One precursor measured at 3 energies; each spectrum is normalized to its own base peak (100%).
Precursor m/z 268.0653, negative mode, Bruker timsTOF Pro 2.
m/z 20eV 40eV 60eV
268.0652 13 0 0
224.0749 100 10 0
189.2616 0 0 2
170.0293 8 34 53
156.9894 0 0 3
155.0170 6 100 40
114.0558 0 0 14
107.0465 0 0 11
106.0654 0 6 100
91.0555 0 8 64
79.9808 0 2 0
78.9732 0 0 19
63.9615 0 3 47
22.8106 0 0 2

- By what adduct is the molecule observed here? [M-H]-
- Which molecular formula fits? C12H15NO4S
- Deduced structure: Cc1ccc(S(=O)(=O)N2CCC(C(=O)O)C2)cc1
